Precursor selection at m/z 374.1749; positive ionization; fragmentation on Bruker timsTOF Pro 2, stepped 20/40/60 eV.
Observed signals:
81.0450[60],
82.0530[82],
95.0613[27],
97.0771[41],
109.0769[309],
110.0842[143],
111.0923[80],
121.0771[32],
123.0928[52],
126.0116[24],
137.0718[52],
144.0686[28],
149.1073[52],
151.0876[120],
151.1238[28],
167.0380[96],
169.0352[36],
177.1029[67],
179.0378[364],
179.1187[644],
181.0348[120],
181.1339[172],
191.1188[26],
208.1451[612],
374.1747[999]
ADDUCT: [M+H]+
FORMULA: C19H24ClN5O
SMILES: n1(C)c(CNC2CCCOC2c2nccn2CC)nc2cc(Cl)ccc21
NAME: (2S,3S)-N-[(5-chloro-1-methyl-1H-1,3-benzodiazol-2-yl)methyl]-2-(1-ethyl-1H-imidazol-2-yl)oxan-3-amine
